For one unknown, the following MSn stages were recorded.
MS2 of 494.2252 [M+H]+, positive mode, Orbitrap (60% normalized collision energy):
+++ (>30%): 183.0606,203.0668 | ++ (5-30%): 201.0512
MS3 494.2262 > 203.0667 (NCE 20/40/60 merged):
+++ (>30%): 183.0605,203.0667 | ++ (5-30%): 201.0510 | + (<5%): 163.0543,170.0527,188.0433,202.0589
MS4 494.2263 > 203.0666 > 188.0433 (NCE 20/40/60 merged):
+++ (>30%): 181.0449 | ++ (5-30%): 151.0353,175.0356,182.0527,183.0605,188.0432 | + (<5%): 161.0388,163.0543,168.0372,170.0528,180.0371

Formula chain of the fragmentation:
C28H30F2N3O3+ -(C15H21N3O3)-> C13H9F2+ -(CH3)-> C12H6F2+
Question: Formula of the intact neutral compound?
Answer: C28H29F2N3O3
Question: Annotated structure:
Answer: C(c1ccc(F)cc1)(c1ccc(F)cc1)N1CCN(C(=O)NC(Cc2ccccc2)C(=O)OC)CC1
